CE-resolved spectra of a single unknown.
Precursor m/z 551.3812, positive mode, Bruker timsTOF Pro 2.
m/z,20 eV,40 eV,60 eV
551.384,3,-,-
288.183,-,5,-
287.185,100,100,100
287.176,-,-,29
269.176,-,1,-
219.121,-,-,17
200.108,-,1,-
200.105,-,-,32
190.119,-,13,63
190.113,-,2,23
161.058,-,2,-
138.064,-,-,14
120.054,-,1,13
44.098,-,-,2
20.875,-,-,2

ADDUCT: [2M+Na]+
FRAGMENTS: 287.185 C14H24N4NaO+, 219.121 C9H16N4NaO+, 190.119 C10H17NNaO+, 120.054 C4H7N3Na+
FORMULA: C14H24N4O
SMILES: CC(C)=CCN1CCCC(O)(Cc2nncn2C)C1
